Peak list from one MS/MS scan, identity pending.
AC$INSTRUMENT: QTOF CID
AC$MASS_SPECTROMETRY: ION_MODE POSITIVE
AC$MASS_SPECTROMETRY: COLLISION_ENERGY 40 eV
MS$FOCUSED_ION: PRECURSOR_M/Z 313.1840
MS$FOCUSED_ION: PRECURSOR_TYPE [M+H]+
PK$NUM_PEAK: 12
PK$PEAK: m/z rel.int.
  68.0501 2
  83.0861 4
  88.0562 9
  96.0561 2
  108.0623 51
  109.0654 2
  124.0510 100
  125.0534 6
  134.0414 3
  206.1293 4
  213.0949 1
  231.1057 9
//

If [M+H]+ is correct, the neutral compound is 313.1840 - 1.0073 = 312.1767 Da.
Q: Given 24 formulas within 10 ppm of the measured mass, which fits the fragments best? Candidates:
C15H22F2N4O +1.8 ppm, 100%
C13H27F2N2O2P -3.5 ppm, 94%
C8H19F3N10 +6.7 ppm, 95%
Chosen: C15H22F2N4O. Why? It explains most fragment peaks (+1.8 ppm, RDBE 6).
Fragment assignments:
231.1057 C9H13F2N4O+, loss of C6H10
206.1293 C11H16N3O+, loss of C4H7F2N
134.0414 C5H6F2NO+, loss of C10H17N3
124.0510 C5H6N3O+, loss of C10H17F2N
108.0623 C4H8F2N+, loss of C11H15N3O
88.0562 C4H7FN+, loss of C11H16FN3O
83.0861 C6H11+, loss of C9H12F2N4O
Substructures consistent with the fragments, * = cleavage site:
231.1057 *n1nc(NC(=O)N2CCC(F)(F)C2)cc1C
206.1293 *C(=O)Nc1cc(C)n(C2CCCCC2)n1
134.0414 *C(=O)N1CCC(F)(F)C1
124.0510 *C(=O)Nc1cc(C)n(*)n1
Verdict: C1N(C(=O)Nc2cc(C)n(C3CCCCC3)n2)CCC1(F)F (formula C15H22F2N4O).
